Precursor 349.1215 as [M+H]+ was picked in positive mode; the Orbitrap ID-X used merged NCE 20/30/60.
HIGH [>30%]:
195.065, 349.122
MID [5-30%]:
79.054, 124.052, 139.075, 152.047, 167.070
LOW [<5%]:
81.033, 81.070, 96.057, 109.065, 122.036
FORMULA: C17H20N2O4S
SMILES: COc1cc(C(=O)Nc2nc3c(s2)CCCC3)cc(OC)c1OC
